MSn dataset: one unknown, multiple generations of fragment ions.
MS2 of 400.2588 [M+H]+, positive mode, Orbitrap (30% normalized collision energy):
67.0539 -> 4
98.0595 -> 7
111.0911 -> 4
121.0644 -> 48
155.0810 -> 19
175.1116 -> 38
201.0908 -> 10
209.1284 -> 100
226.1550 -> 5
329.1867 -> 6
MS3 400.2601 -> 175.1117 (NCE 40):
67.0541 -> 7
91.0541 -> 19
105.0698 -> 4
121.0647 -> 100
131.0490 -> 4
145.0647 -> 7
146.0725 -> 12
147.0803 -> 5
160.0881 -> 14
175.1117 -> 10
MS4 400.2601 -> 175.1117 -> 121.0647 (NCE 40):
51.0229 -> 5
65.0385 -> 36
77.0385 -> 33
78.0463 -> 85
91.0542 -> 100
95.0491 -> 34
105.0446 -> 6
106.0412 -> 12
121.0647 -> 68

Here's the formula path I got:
C23H34N3O3+ -(C11H19N3O2)-> C12H15O+ -(C4H6)-> C8H9O+
Question: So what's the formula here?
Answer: C23H33N3O3
Question: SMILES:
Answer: COc1cccc(CC(NC(=O)C2CCCN(C(=O)N3CCCC3)C2)C2CC2)c1
